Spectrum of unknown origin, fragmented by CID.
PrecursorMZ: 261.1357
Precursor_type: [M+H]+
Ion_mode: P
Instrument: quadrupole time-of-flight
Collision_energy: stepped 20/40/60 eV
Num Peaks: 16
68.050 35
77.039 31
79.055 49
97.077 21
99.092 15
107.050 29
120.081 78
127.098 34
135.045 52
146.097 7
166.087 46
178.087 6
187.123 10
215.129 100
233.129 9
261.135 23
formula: C13H16N4O2
smiles: CN(Cc1cn(C)nn1)C(C(=O)O)c1ccccc1
